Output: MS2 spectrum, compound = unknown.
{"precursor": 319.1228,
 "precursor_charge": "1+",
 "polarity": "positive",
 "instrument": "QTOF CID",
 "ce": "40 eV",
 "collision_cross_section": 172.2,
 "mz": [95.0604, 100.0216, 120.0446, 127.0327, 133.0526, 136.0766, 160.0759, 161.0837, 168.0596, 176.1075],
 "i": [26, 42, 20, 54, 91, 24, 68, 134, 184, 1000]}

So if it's [M+H]+, the molecule itself is 319.1228 - 1.0073 = 318.1155 Da.
Note: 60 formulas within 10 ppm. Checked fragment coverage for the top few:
C15H18N4O2S +1.5 ppm, 100%
C12H19FN4O3S -2.1 ppm, 100%
C10H19ClN8S +4.2 ppm, 100%
C12H16F2N4O4 +4.9 ppm, 100%
Equal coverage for C15H18N4O2S and C10H19ClN8S in the MS/MS; the formula we report is C15H18N4O2S (+1.5 ppm, RDBE 9).
Consistent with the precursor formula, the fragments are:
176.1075 C11H14NO+, loss of C4H5N3OS
168.0596 C7H10N3S+, loss of C8H9NO2
160.0759 C10H10NO+, loss of C5H9N3OS
127.0327 C5H7N2S+, loss of C10H12N2O2
Substructures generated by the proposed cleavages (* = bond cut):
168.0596 *CCCC(*)Nc1nc(C)ns1
It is 1-(2-methoxyphenyl)-3-[(3-methyl-1,2,4-thiadiazol-5-yl)amino]piperidin-2-one, C15H18N4O2S; SMILES string O=C1C(Nc2nc(C)ns2)CCCN1c1ccccc1OC.
